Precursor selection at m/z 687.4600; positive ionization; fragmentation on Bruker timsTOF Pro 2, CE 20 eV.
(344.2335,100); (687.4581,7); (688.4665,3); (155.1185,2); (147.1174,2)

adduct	[2M+H]+
neutral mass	343.2260
formula	C20H29N3O2
fragments	344.2335 C20H30N3O2+
smiles	CC(C)(C)c1ccc(CNC(=O)NCC2CC(=O)N(C3CC3)C2)cc1
